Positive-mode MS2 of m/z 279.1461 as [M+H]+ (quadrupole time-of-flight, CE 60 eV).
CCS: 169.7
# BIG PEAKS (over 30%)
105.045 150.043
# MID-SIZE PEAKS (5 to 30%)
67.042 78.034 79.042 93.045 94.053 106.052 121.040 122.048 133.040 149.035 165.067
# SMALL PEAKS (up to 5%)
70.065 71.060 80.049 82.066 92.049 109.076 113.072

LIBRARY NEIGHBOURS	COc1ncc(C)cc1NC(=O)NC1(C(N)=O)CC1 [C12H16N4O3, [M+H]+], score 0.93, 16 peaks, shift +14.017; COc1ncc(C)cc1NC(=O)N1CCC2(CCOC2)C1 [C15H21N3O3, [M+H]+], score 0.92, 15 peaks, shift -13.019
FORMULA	C13H18N4O3
FRAGMENTS	150.043 C7H6N2O2+, 122.048 C6H6N2O+, 121.040 C6H5N2O+, 106.052 C6H6N2+, 105.045 C6H5N2+, 94.053 C5H6N2+, 79.042 C5H5N+, 78.034 C5H4N+
SMILES	COc1ncc(C)cc1NC(=O)N1CCNC(=O)C1C
NAME	N-(2-methoxy-5-methylpyridin-3-yl)-2-methyl-3-oxopiperazine-1-carboxamide
